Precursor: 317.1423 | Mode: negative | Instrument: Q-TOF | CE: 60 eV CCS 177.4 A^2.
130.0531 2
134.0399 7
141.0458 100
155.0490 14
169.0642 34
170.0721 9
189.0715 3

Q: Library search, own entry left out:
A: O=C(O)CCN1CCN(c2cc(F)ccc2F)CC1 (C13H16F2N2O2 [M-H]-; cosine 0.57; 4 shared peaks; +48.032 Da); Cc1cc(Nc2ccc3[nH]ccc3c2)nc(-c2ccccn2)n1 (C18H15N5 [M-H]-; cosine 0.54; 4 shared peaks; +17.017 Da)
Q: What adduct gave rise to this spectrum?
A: [M-H]-
Q: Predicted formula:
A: C16H19FN4O2
Q: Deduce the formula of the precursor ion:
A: C16H18FN4O2-
Q: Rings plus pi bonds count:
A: 9
Q: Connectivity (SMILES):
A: CCC(C(=O)O)N1CCn2c(Cc3ccccc3F)nnc2C1
Q: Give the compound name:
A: 2-{3-[(2-fluorophenyl)methyl]-5H,6H,7H,8H-[1,2,4]triazolo[4,3-a]pyrazin-7-yl}butanoic acid
